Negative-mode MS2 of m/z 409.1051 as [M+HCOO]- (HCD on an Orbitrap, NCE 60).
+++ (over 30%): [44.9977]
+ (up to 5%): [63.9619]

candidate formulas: C15H19F3N2O3S (+0.1 ppm), C21H20N2S2 (+0.3 ppm), C8H19F3N8OS2 (-1.7 ppm), C15H17ClF4N4 (-2.4 ppm), C12H20N4O7S (+4.5 ppm); 64 CHNOPSFCl formulas within 5 ppm
formula: C15H19F3N2O3S
precursor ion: C16H20F3N2O5S-
fragments: 63.9619 O2S-
smiles: O=C(CCC(F)(F)F)N1CCN(S(=O)(=O)Cc2ccccc2)CC1
